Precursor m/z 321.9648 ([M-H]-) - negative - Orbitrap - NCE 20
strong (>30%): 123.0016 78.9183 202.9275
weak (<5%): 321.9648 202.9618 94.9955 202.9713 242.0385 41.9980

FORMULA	C12H10BrN3OS
PRECURSOR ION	C12H9BrN3OS-
DIAGNOSTIC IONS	78.9183 = bromide
RDBE	9
SMILES	c1cc(C=NNC(=O)Nc2ccccc2)sc1Br
